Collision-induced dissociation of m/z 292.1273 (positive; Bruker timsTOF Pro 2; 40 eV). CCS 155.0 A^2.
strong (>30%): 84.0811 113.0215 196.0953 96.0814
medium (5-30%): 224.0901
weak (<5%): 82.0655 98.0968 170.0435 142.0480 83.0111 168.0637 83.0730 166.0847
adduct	[M+H]+
formula	C12H16F3N3O2
smiles	O=C(COCC(F)(F)F)N1CCCC(n2cccn2)C1
